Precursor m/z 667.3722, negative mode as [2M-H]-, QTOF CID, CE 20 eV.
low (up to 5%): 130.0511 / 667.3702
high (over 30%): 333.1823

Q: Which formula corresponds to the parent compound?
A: C18H26N2O4
Q: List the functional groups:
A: carboxylic acid, urea, benzene ring, morpholine
Q: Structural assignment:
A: c1cc(CNC(=O)N2CCOC(C(=O)O)C2)ccc1C(C)(C)CC
